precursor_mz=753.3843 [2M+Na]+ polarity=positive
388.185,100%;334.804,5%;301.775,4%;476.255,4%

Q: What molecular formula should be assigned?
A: C19H23N7O
Q: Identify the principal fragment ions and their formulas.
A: 388.185 C19H23N7NaO+
Q: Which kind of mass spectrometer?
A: Bruker timsTOF Pro 2
Q: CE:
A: 60 eV
Q: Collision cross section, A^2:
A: 265.7
